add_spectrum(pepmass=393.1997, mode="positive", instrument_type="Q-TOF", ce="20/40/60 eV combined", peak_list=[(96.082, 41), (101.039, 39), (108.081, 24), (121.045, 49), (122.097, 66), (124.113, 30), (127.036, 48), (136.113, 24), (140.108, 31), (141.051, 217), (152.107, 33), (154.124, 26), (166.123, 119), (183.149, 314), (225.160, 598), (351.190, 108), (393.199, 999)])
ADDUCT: [M+H]+
NEUTRAL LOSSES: C2H2O (ketene) to 351.190
FORMULA: C21H26F2N2O3
SMILES: CC(=O)N1CC2(CCN(C(=O)CCc3cc(F)ccc3F)CC2)C2COCC21
